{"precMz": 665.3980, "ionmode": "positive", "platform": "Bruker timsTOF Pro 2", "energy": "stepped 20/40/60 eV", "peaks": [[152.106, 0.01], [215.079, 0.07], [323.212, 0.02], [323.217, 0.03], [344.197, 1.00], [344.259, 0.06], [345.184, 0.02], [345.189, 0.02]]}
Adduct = [2M+Na]+
Neutral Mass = 321.2052
Formula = C17H27N3O3
Fragments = 215.079 C10H12N2NaO2+
Groups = amide; pyrimidine
Smiles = O=C(c1c(C)nc(C(C)(C)C)[nH]c1=O)N(CC)CC1CCCO1
